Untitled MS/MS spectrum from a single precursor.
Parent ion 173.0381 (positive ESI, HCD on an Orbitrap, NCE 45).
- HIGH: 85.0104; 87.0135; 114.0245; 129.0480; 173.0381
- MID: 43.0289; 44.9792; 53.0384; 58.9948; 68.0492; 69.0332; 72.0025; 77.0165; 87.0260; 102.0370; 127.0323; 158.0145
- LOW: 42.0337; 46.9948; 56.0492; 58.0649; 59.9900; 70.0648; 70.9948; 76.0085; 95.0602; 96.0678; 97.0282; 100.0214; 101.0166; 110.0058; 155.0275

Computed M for [M+H]+: 173.0381 - 1.0073 = 172.0308
5 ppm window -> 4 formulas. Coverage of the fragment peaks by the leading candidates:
C4H2F2N6 -0.4 ppm, 10%
C6H8N2O2S +1.0 ppm, 100%
C5H10ClFO3 +3.3 ppm, 1%
C4H10FO4P +4.4 ppm, 0%
Alternative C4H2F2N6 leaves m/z 114.0245 unexplained; C6H8N2O2S annotates it as C4H6N2S+.
C6H8N2O2S was retained as the molecular formula: +1.0 ppm, RDBE 4, best fragment agreement.
Major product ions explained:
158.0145 C5H6N2O2S+, loss of a methyl radical (CH3)
129.0480 C5H9N2S+, loss of carbon dioxide (CO2)
127.0323 C5H7N2S+, loss of formic acid (or H2O + CO) (CH2O2)
114.0245 C4H6N2S+, loss of C2H3O2
101.0166 C3H5N2S+, loss of C3H4O2
Final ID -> C(=O)(O)c1sc(N)nc1CC | C6H8N2O2S
